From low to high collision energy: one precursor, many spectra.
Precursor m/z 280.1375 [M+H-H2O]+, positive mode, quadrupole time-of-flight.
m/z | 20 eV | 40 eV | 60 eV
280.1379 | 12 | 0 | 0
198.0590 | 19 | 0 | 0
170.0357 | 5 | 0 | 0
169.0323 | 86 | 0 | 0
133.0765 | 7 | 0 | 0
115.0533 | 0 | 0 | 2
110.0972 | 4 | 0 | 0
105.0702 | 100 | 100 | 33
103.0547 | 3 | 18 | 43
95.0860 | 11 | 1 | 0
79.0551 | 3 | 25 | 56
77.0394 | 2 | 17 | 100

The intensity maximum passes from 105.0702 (C8H9+) at low energy to 77.0394 (C6H5+) at high energy.
1. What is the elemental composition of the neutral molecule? C15H23NO3S
2. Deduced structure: c1cc(C)cc(C)c1S(=O)(=O)NC1CCCCCC1O
